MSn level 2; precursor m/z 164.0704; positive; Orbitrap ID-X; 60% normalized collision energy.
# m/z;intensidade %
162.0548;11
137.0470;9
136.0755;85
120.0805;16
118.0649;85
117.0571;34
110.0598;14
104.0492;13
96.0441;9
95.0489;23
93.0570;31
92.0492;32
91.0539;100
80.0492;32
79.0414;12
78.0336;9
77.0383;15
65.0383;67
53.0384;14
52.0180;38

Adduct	[M+H]+
Formula	C9H9NO2
Name	5-cyclopropylnicotinic acid
Smiles	O=C(O)c1cncc(C2CC2)c1
